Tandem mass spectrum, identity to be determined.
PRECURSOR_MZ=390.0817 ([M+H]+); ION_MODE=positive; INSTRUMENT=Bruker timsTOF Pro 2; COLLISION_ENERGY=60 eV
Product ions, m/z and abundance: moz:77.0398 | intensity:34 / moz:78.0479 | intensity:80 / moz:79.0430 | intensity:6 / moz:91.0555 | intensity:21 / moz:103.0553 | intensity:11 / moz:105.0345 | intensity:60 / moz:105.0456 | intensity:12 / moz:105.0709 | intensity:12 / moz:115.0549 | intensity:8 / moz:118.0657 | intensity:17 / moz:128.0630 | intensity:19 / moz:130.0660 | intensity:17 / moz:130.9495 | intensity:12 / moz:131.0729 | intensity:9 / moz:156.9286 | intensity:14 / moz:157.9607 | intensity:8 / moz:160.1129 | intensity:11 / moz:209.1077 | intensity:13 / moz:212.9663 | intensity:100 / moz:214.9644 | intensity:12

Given [M+H]+, one obtains M = 390.0817 - 1.0073 = 389.0744 Da.
Elemental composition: C18H20BrN3O2, +1.4 ppm, RDBE 10.
Product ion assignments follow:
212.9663 C7H6BrN2O+, loss of C11H15NO
128.0630 C10H8+, loss of C8H13BrN3O2
118.0657 C8H8N+, loss of C10H13BrN2O2
105.0345 C7H5O+, loss of C11H16BrN3O
91.0555 C7H7+, loss of C11H14BrN3O2; benzyl/tropylium
78.0479 C6H6+, loss of C12H15BrN3O2
77.0398 C6H5+, loss of C12H16BrN3O2; phenyl
Assigned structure CC1CN(C(=O)c2[nH]nc(C3CC3)c2Br)CC(c2ccccc2)O1; molecular formula C18H20BrN3O2.
